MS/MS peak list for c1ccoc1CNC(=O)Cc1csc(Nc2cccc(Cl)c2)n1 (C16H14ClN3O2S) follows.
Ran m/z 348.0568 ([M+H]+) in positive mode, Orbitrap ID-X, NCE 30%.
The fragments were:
53.0385 2
81.0333 100
223.0092 8
251.0040 3
280.0307 3
303.0354 10
